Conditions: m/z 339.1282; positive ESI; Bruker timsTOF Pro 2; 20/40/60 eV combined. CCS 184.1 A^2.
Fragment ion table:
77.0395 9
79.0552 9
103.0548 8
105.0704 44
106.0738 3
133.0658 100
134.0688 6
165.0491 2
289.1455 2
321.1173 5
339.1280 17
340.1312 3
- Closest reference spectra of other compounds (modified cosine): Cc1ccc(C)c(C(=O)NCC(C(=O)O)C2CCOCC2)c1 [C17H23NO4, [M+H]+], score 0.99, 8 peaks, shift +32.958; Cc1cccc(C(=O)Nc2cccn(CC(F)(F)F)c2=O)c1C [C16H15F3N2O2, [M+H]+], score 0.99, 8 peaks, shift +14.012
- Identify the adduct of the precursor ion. [M+H]+
- From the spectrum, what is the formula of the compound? C18H18N4OS
- Write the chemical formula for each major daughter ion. 321.1173 C18H17N4S+; 133.0658 C9H9O+; 105.0704 C8H9+; 103.0548 C8H7+; 79.0552 C6H7+; 77.0395 C6H5+
- Any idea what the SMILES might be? Cc1cc(C)cc(C(=O)Nc2ccccc2Sc2nncn2C)c1
